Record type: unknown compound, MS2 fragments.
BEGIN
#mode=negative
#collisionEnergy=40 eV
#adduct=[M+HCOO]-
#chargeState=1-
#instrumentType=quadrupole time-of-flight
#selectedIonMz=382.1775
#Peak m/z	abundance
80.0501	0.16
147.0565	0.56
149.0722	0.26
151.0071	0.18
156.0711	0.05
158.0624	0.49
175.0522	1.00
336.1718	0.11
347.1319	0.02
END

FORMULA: C20H23N3O2
NAME: 3-[({[cyclobutyl(phenyl)methyl]carbamoyl}amino)methyl]benzamide
SMILES: NC(=O)c1cccc(CNC(=O)NC(c2ccccc2)C2CCC2)c1
